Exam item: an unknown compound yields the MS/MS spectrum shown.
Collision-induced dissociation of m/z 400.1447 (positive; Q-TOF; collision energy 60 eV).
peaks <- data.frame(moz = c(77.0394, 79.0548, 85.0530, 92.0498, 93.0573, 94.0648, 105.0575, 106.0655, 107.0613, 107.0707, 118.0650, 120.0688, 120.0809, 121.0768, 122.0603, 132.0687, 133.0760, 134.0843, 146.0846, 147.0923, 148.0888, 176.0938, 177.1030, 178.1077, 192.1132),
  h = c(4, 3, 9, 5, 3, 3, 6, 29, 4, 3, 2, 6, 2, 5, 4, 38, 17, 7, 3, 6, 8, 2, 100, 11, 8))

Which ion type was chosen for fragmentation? [M+H]+. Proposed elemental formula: C19H21N5O3S. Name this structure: N-{[6-(morpholin-4-yl)pyridin-3-yl]methyl}-3-[3-(thiophen-3-yl)-1,2,4-oxadiazol-5-yl]propanamide. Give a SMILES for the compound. O=C(CCc1nc(-c2ccsc2)no1)NCc1ccc(N2CCOCC2)nc1.
